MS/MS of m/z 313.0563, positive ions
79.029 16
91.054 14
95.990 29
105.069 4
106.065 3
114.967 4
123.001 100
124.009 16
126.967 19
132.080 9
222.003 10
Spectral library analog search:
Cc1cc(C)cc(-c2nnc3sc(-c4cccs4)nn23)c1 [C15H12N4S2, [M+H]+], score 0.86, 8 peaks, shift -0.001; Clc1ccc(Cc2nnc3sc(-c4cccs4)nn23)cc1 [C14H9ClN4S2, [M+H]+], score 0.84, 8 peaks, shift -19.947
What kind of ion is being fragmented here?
[M+H]+
MONOISOTOPIC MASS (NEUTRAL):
312.0503
Deduce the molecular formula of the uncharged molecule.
C15H12N4S2
Which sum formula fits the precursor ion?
C15H13N4S2+
Which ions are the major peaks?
222.003 C8H6N4S2+; 105.069 C8H9+; 91.054 C7H7+
Any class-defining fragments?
91.054 = benzyl/tropylium
Output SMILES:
C(Cc1ccccc1)c1nnc2sc(-c3cccs3)nn12
Instrument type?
Orbitrap ID-X
Collision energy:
NCE 60%
